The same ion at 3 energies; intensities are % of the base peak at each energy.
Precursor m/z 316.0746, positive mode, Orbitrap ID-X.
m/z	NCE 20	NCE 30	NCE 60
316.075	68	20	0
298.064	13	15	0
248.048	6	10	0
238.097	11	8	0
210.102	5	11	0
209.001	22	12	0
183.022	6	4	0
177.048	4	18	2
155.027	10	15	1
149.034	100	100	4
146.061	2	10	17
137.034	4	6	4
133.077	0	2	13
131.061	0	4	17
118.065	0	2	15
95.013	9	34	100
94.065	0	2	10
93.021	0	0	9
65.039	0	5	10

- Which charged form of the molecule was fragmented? [M+H]+
- Assigned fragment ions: 298.064 C15H12N3O2S+; 209.001 C8H5N2O3S+; 155.027 C6H7N2OS+; 146.061 C9H8NO+; 118.065 C8H8N+
- Elemental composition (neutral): C15H13N3O3S
- Which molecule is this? 2-{[5-(2-furyl)-1,3,4-oxadiazol-2-yl]sulfanyl}-N-(2-methylphenyl)acetamide
- Suggested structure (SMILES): Cc1ccccc1NC(=O)CSc1nnc(-c2ccco2)o1
